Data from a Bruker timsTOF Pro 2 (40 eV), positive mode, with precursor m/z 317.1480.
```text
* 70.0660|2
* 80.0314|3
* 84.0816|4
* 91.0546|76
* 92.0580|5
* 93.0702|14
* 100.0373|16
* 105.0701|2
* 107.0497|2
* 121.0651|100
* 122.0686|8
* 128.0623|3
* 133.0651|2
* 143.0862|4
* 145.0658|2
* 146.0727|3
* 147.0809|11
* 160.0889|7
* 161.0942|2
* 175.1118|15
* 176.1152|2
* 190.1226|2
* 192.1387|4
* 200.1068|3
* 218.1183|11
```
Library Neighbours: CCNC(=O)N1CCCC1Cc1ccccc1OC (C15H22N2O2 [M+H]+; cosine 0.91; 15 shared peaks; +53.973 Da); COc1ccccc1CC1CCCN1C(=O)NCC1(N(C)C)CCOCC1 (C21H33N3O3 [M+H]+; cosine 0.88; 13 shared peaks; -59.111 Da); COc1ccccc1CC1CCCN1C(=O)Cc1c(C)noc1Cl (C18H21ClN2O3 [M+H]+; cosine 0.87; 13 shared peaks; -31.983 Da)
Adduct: [M+H]+
Formula: C15H19F3N2O2
Fragments: 121.0651 C8H9O+; 100.0373 C2H5F3N+; 91.0546 C7H7+
Diagnostic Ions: 91.0546 = benzyl/tropylium
Smiles: c1cccc(CC2CCCN2C(=O)NCC(F)(F)F)c1OC
Name: 2-[(2-methoxyphenyl)methyl]-N-(2,2,2-trifluoroethyl)pyrrolidine-1-carboxamide
